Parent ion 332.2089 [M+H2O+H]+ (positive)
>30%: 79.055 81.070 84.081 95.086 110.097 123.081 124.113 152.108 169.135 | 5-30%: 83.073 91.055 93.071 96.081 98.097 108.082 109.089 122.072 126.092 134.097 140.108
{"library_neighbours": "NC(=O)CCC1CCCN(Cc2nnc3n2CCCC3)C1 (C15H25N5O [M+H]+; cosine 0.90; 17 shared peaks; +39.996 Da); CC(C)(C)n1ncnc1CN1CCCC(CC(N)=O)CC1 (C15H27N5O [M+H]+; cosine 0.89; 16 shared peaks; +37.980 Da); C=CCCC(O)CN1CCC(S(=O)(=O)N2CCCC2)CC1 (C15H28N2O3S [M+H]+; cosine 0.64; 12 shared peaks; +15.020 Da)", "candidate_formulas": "C17H23N5O (+2.5 ppm), C16H28ClN3O (-3.3 ppm), C17H31NS2 (+4.0 ppm), C12H29FN3O3P (-6.4 ppm); 16 CHNOPSFCl formulas within 10 ppm", "formula": "C17H23N5O", "fragments": "124.113 C8H14N+; 122.072 C6H8N3+; 110.097 C7H12N+; 95.086 C7H11+; 93.071 C7H9+; 91.055 C7H7+; 81.070 C6H9+; 79.055 C6H7+", "groups": "tertiary amine, pyrrolidine, imidazole", "smiles": "Cn1cncc1CN1CC2CCCC2(c2nnc(C3CC3)o2)C1", "instrument": "Bruker timsTOF Pro 2", "collision_energy": "60 eV", "ccs": "186.8"}
